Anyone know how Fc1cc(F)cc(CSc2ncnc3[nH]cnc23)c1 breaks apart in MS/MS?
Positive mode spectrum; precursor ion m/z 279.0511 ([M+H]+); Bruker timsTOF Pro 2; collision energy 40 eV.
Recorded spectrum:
101.021=5.1;
107.030=3.4 C7H4F+;
125.005=14.7;
127.036=100.0 C7H5F2+;
152.016=22.5 C5H4N4S+
Ion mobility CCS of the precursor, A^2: 162.5
